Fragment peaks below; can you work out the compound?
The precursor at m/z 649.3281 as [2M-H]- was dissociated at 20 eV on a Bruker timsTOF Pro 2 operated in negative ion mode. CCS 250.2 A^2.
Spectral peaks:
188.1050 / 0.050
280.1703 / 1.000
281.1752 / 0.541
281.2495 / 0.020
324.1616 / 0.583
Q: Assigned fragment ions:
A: 324.1616 C20H22NO3-; 280.1703 C19H22NO-
Q: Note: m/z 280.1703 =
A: C19H22NO-
Q: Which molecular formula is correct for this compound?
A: C20H23NO3
Q: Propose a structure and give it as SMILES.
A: CC(C)C(c1ccccc1)N(C)C(=O)c1cccc(CC(=O)O)c1
